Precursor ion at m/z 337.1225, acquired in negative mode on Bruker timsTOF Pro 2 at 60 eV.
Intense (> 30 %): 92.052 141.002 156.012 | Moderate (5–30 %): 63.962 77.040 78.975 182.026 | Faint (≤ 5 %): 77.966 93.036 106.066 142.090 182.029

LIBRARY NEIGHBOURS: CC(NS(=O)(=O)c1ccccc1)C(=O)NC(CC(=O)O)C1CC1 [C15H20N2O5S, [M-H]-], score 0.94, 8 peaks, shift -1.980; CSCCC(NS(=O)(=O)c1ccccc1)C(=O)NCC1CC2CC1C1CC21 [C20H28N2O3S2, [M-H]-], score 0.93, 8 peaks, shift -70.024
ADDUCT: [M-H]-
NEUTRAL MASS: 338.1300
CANDIDATE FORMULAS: C16H22N2O4S (-0.7 ppm), C8H21ClF2N6O4 (+5.0 ppm), C19H18N2O4 (+9.2 ppm); 68 CHNOPSFCl formulas within 10 ppm
FORMULA: C16H22N2O4S
PRECURSOR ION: C16H21N2O4S-
FRAGMENTS: 156.012 C6H6NO2S-; 141.002 C6H5O2S-; 92.052 C6H6N-; 77.040 C6H5-; 63.962 O2S-
RDBE: 7
SMILES: O=C(O)C1(CN2CCCN(S(=O)(=O)c3ccccc3)CC2)CC1
